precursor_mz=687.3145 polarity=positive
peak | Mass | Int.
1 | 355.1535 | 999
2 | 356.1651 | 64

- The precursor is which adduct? [2M+Na]+
- Monoisotopic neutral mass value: 332.1637
- Deduce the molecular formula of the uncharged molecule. C20H20N4O
- Instrument: Bruker timsTOF Pro 2
- Which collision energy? 20/40/60 eV combined
- Collision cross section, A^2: 249.7
